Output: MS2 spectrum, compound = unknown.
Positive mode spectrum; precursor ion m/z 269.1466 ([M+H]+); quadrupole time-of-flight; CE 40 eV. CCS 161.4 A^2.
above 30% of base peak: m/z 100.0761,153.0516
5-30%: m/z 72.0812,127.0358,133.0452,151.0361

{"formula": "C14H18F2N2O", "smiles": "CC(C)(CNC1CCc2c(F)cc(F)cc21)C(N)=O"}
